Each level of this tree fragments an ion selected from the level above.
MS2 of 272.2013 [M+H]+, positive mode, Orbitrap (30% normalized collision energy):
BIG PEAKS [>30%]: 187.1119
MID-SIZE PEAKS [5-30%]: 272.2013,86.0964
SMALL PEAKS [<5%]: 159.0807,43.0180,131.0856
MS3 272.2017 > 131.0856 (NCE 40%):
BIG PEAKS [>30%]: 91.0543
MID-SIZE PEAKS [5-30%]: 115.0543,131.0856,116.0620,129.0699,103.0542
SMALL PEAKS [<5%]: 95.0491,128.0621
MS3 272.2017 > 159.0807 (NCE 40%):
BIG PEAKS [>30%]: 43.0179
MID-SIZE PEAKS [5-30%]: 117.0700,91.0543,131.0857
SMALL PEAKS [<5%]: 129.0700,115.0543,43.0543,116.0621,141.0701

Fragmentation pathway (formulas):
C18H26NO+ -(C8H15NO)-> C10H11+
C18H26NO+ -(C7H15N)-> C11H11O+
FORMULA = C18H25NO
NAME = Nepinalone
SMILES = CC1(CCN2CCCCC2)C(=O)CCc2ccccc21
